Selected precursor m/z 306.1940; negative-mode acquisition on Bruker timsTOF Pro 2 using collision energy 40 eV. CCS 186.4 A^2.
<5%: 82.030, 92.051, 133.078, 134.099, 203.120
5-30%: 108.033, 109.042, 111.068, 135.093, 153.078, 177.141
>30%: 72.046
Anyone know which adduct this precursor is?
[M-H]-
MONOISOTOPIC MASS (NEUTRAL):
307.2008
Formula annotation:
C15H25N5O2
Fragmentation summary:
153.078 C6H9N4O-; 111.068 C4H7N4-; 109.042 C5H5N2O-; 72.046 C3H6NO-
Structure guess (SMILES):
CC(=O)N(C)Cc1cn(CC(=O)NC2CCC(C)CC2)nn1
